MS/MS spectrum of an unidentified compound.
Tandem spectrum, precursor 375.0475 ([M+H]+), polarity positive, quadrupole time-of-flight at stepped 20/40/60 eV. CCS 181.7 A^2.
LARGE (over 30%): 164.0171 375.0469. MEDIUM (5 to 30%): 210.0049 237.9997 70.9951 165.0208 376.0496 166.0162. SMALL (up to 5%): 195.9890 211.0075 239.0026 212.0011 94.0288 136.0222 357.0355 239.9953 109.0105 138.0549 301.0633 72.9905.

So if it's [M+H]+, the molecule itself is 375.0475 - 1.0073 = 374.0402 Da.
195 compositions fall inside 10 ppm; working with C17H14N2O4S2 (+1.9 ppm; RDBE 12).
Here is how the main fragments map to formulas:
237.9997 C10H8NO2S2+, loss of C7H7NO2
210.0049 C9H8NOS2+, loss of C8H7NO3
195.9890 C8H6NOS2+, loss of C9H9NO3
164.0171 C8H6NOS+, loss of C9H9NO3S
94.0288 C5H4NO+, loss of C12H11NO3S2
70.9951 C3H3S+, loss of C14H12N2O4S
Result: N-(1,3-dioxaindan-5-yl)-2-({[2-(furan-2-yl)-1,3-thiazol-4-yl]methyl}sulfanyl)acetamide | C17H14N2O4S2 | O=C(CSCc1csc(-c2ccco2)n1)Nc1ccc2c(c1)OCO2
